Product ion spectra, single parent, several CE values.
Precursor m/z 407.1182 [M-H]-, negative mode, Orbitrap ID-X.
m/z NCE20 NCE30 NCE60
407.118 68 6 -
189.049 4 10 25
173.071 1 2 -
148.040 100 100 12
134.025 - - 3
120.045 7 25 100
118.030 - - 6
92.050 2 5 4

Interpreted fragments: 189.049 C10H9N2S-, 120.045 C7H6NO-
Empirical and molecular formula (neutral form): C21H20N4O3S
Report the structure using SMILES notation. O=C(Cn1c(=O)oc2ccccc21)NCCn1nc(-c2cccs2)cc1C1CC1
